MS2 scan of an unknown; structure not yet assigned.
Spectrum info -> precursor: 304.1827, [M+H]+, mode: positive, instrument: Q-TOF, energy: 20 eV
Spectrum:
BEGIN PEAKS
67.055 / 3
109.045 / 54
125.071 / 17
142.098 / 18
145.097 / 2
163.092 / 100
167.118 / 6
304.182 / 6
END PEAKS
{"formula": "C17H22FN3O", "smiles": "OC(CNC(c1ccc(F)cc1)C1CCC1)Cn1cccn1"}
